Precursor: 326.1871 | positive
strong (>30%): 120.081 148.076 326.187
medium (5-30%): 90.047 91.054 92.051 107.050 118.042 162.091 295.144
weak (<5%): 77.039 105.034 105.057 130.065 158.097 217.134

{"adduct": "[M+H]+", "candidate_formulas": "C13H29Cl2N5 (-0.5 ppm), C19H23N3O2 (+2.4 ppm), C24H23N (-9.9 ppm); 28 CHNOPSFCl formulas within 10 ppm", "formula": "C19H23N3O2", "neutral_losses": "CH5N (methylamine) to 295.144", "smiles": "CNC(=O)c1ccc(CNC2CCCOC2c2ccncc2)cc1", "instrument": "Bruker timsTOF Pro 2", "collision_energy": "stepped 20/40/60 eV", "ccs": "170.0"}
